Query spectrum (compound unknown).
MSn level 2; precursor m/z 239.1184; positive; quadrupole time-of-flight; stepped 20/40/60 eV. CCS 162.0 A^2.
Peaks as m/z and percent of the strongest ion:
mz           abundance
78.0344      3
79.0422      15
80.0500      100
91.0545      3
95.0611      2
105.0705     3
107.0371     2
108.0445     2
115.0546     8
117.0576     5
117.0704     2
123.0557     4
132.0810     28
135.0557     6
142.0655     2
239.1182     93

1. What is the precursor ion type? [M+H]+
2. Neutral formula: C15H14N2O
3. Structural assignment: O=C(c1ccncc1)N1CCc2ccccc2C1
